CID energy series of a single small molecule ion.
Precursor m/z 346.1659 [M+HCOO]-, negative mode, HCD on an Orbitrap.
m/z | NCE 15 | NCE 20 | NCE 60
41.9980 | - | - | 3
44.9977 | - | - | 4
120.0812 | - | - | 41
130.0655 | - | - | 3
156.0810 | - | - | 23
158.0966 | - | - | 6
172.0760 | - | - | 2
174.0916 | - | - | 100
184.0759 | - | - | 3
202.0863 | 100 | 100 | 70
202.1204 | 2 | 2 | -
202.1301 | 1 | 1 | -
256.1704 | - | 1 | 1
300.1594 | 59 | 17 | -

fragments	300.1594 C18H22NO3-; 174.0916 C11H12NO-; 156.0810 C11H10N-; 120.0812 C8H10N-
formula	C18H23NO3
smiles	Cc1ccc(C)c(NC(=O)C2CC(=O)OC23CCCCC3)c1
name	N-(2,5-dimethylphenyl)-2-oxo-1-oxaspiro[4.5]decane-4-carboxamide
